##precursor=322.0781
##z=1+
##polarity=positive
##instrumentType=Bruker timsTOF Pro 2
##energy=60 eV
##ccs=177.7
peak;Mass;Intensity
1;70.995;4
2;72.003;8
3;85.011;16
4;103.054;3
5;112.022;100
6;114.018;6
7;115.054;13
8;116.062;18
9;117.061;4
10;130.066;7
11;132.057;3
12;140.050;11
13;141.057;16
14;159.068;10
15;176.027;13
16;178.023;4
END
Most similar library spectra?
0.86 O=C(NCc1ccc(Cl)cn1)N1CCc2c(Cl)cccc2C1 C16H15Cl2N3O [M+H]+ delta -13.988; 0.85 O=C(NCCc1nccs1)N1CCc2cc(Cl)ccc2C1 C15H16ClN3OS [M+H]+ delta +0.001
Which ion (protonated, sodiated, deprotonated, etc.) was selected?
[M+H]+
Monoisotopic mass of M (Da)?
321.0703
Top-ranked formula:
C15H16ClN3OS
Write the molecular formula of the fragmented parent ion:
C15H17ClN3OS+
Structure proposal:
Cc1cnc(CNC(=O)N2CCc3cc(Cl)ccc3C2)s1
